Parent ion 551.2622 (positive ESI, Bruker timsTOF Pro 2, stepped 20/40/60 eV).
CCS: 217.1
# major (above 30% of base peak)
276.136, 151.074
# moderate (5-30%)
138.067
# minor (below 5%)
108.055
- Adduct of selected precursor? [2M+H]+
- MolecularFormula: C14H17N3O3
- Suggested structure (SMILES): COc1ccc(CN(C)c2cc(O)ncn2)cc1OC
- State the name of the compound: 6-{[(3,4-dimethoxyphenyl)methyl](methyl)amino}pyrimidin-4-ol
